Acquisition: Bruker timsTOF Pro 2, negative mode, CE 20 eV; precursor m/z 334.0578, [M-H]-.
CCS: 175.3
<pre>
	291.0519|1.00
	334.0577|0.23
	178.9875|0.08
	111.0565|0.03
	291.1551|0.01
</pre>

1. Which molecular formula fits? C13H13ClF3N3O2
2. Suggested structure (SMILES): N(C(=O)c1cc(Cl)cc(C(F)(F)F)c1)C1CCN(C(N)=O)C1
